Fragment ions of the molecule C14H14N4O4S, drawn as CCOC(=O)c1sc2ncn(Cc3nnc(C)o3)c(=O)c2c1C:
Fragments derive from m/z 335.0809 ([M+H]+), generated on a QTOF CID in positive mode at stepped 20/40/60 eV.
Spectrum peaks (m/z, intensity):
114.055; 90
149.017; 46 = C7H5N2S+
184.007; 167
193.007; 209 = C8H5N2O2S+
211.018; 436 = C8H7N2O3S+
221.038; 140 = C10H9N2O2S+
222.036; 52
223.018; 37 = C9H7N2O3S+
239.049; 223 = C10H11N2O3S+
251.049; 99 = C11H11N2O3S+
253.098; 61
279.044; 98
307.051; 118 = C12H11N4O4S+
335.082; 999 = C14H15N4O4S+
